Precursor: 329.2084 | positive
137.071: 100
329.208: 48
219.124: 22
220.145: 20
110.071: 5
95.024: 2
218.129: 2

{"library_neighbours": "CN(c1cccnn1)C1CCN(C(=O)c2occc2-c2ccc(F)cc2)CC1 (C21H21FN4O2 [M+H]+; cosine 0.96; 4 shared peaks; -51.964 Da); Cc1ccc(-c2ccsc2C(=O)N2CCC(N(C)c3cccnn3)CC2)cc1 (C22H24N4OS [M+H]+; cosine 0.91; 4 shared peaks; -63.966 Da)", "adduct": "[M+H]+", "candidate_formulas": "C17H24N6O (-0.1 ppm), C13H29FN2O6 (+0.5 ppm), C17H32N2S2 (+1.3 ppm), C14H25FN6O2 (-3.6 ppm), C14H30F2N2O2S (+4.6 ppm); 12 CHNOPSFCl formulas within 5 ppm", "formula": "C17H24N6O", "smiles": "C1CN(C(=O)c2cnn(C(C)C)c2)CCC1N(C)c1cccnn1", "instrument": "Orbitrap ID-X", "collision_energy": "20% (normalized)"}
